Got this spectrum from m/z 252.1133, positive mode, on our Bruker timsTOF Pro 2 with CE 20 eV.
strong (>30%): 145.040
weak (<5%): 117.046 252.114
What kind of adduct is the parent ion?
[M+H]+
Deduce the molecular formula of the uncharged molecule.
C15H13N3O
Index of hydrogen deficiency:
11
Which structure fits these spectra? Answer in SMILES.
CN(C(=O)c1cccc2cn[nH]c12)c1ccccc1
Name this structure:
N-methyl-N-phenyl-1H-indazole-7-carboxamide
